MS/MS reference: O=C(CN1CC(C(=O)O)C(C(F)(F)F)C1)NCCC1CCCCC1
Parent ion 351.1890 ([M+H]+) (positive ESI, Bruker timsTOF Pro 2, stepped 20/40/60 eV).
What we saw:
137.0214 31
138.0531 64
150.0528 23
166.0480 22
178.0479 76
196.0587 999
351.1898 379
Collision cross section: 188.4
